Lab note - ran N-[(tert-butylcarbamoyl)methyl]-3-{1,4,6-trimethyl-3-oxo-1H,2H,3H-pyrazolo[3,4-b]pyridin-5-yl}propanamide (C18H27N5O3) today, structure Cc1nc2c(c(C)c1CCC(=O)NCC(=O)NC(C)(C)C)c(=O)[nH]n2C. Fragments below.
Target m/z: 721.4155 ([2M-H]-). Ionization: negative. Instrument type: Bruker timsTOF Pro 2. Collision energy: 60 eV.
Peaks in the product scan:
360.2038 [1.00]
243.1252 [0.10]
230.0929 [0.16]
188.0830 [0.02]
129.1035 [0.13]
